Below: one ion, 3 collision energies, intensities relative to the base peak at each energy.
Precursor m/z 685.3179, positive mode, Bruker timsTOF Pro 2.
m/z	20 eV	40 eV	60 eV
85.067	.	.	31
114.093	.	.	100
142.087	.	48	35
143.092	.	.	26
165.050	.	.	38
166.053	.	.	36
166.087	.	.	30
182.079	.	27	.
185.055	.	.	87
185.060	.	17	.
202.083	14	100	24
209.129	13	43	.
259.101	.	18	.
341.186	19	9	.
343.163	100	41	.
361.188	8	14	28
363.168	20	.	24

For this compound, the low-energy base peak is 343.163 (C17H22F3N2O2+) and the high-energy base peak is 114.093 (C6H12NO+).
Q: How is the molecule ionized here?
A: [2M+H]+
Q: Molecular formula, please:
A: C17H21F3N2O2
Q: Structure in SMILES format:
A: CCC(C)C(=O)NCC(=O)NC1CC1c1ccccc1C(F)(F)F
Q: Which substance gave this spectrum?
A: 2-methyl-N-[({2-[2-(trifluoromethyl)phenyl]cyclopropyl}carbamoyl)methyl]butanamide
